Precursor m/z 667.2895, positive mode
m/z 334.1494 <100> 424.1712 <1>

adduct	[2M+H]+
formula	C13H18F3N5O2
rdbe	6
instrument	Bruker timsTOF Pro 2
collision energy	20 eV
ccs	248.7
